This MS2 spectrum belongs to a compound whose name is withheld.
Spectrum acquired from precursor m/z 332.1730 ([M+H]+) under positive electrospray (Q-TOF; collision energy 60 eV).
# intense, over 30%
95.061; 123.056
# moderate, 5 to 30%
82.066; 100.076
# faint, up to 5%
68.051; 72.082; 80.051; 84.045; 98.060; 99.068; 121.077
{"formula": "C16H21N5O3", "smiles": "CC1OCCN(C(=O)Cc2ccnn2C)C1c1nc(C2CC2)no1"}
